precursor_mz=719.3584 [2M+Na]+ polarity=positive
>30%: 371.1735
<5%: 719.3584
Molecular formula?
C22H24N2O2
Annotated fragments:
371.1735 C22H24N2NaO2+
Which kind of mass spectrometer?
Bruker timsTOF Pro 2
CE:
20 eV
Collision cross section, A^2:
279.4
